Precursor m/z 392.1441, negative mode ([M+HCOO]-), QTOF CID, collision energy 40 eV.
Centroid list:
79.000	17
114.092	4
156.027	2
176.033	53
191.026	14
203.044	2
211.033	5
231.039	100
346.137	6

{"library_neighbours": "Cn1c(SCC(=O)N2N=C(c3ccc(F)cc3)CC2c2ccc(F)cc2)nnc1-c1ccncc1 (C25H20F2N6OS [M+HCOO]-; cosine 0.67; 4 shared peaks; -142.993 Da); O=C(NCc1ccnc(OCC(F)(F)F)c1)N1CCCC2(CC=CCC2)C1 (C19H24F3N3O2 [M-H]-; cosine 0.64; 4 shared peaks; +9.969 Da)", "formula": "C15H20F3N3O3", "precursor_ion": "C16H21F3N3O5-", "fragments": "346.137 C15H19F3N3O3-, 231.039 C9H6F3N2O2-, 191.026 C9H4FN2O2-, 176.033 C7H5F3NO-, 79.000 C2HF2O-", "smiles": "CCC1CN(C(=O)NCc2ccnc(OCC(F)(F)F)c2)CCO1"}
